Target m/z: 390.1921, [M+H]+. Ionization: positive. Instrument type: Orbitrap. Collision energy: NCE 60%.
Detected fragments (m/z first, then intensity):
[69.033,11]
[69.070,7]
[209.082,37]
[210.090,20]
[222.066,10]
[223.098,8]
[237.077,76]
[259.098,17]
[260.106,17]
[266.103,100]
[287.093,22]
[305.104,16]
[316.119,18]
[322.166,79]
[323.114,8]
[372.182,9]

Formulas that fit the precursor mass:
C22H31NOS2 (+0.3 ppm), C22H23N5O2 (-0.9 ppm), C14H25ClFN9O (-1.6 ppm), C15H28F4N3O2P (-1.8 ppm), C19H29F2NO3S (+3.1 ppm); 38 CHNOPSFCl formulas within 5 ppm
What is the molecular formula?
C22H23N5O2
What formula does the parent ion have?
C22H24N5O2+
How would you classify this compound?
Pyridines and derivatives / Phenylpyridines
What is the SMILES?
C1N(C(=O)c2ccc(-c3cccc4nc(NC(=O)C5CC5)nn34)cc2)CC1(C)C
Name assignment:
Solcitinib
